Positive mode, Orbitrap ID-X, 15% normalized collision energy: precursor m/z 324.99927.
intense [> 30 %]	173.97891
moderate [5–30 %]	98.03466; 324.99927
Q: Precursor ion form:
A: [M+H]+
Q: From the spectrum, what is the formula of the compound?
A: C10H8N6OS3
Q: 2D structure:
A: Nc1nnc(SCC(=O)Nc2cccc3nsnc23)s1
